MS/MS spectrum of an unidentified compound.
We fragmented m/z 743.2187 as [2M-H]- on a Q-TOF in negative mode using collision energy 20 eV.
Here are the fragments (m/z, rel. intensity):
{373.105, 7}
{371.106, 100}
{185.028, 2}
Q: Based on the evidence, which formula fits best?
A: C19H20N2O4S
Q: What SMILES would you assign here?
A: CCc1cc(=O)c2cc(NS(=O)(=O)c3cccc(COC)c3)ccc2[nH]1
